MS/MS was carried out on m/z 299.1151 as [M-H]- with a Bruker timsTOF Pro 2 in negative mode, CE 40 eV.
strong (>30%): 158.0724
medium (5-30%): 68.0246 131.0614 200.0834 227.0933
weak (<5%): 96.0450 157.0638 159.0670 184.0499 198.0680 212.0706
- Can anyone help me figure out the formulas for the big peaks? 227.0933 C12H11N4O-; 212.0706 C13H10NO2-; 158.0724 C9H8N3-; 68.0246 C2H2N3-
- Neutral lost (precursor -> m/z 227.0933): C3H4O2
- What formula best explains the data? C15H16N4O3
- Contained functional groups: carboxylic acid; amide; benzene ring
- Structural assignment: Cc1cc(C(=O)NC2(C(=O)O)CCC2)ccc1-n1cncn1
